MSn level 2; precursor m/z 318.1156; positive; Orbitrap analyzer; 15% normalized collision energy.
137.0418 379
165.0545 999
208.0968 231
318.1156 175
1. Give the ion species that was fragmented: [M+H]+
2. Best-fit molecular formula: C17H19NO3S
3. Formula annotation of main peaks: 208.0968 C11H14NO3+; 165.0545 C9H9O3+; 137.0418 C8H9S+
4. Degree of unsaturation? 9
5. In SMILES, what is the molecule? COc1cc(OC)cc(C(=O)NCCSc2ccccc2)c1
